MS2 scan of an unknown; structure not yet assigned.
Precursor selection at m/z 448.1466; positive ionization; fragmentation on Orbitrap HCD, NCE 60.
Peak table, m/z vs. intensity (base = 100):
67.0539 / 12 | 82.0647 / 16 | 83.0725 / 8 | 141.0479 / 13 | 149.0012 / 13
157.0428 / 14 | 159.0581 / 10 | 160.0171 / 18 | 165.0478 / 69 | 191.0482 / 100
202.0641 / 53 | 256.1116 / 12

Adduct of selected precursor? [M+H]+. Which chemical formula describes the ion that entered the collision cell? C20H26N5O3S2+. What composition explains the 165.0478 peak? C8H9N2S+. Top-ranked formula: C20H25N5O3S2. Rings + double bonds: 11. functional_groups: amide, sulfonamide, benzene ring, piperidine, imidazole, thiazole. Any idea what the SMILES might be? Cc1ccc2nc(NC(=O)C3CCN(S(=O)(=O)c4cn(C(C)C)cn4)CC3)sc2c1. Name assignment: N-(6-METHYL-1,3-BENZOTHIAZOL-2-YL)-1-{[1-(PROPAN-2-YL)-1H-IMIDAZOL-4-YL]SULFONYL}PIPERIDINE-4-CARBOXAMIDE.
